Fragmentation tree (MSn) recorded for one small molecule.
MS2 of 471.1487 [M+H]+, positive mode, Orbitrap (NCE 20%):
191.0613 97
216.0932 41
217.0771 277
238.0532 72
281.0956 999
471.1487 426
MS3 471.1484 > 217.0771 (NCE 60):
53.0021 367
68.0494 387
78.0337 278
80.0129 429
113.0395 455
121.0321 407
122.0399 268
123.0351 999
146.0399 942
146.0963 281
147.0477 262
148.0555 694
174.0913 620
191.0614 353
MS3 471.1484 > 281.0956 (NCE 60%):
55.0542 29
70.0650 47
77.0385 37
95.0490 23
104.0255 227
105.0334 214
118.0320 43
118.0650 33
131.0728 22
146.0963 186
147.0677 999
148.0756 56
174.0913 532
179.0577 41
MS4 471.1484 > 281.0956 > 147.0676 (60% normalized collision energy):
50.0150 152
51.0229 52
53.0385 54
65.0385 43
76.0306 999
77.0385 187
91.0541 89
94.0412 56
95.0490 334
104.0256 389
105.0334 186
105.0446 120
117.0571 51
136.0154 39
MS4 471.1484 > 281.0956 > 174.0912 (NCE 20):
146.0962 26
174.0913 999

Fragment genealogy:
C23H24FN4O4S+ -(C11H14N2O3S)-> C12H10FN2O+
C23H24FN4O4S+ -(C10H7FN2O)-> C13H17N2O3S+ -(C4H8NO2S)-> C9H9NO+
FORMULA: C23H23FN4O4S
SMILES: C(=O)(NCCn1nc(-c2ccc(F)cc2)ccc1=O)c1ccc(S(=O)(=O)N2CCCC2)cc1
